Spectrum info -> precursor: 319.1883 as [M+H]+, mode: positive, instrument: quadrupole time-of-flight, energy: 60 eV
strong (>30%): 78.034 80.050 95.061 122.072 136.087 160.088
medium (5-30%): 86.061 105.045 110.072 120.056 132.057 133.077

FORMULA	C15H22N6O2
SMILES	CCc1nc(CN2CC(OC)CC2c2nc(C3CC3)n[nH]2)no1
